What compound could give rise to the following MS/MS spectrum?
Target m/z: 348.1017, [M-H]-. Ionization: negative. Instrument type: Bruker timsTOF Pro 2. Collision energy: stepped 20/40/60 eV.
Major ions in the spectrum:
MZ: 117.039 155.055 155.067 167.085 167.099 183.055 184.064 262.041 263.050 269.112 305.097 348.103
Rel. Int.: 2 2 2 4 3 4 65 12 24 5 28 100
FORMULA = C16H19N3O4S
GROUPS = lactam, benzene ring
SMILES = CC(C)N1CC(c2nc(-c3ccc(S(C)(=O)=O)cc3)no2)CC1=O
